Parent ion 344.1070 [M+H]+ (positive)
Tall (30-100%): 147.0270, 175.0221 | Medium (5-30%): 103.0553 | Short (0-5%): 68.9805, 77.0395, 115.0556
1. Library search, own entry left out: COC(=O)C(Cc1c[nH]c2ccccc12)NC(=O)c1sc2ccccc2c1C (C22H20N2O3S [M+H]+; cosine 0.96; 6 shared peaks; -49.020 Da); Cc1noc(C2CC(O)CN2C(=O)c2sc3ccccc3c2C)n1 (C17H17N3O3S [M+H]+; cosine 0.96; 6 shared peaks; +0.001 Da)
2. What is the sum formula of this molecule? C17H17N3O3S
3. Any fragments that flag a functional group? 77.0395 = phenyl
4. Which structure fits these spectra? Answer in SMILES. Cc1nnc(C2COCCN2C(=O)c2sc3ccccc3c2C)o1
5. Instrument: Bruker timsTOF Pro 2
6. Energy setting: 60 eV
7. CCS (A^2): 179.7
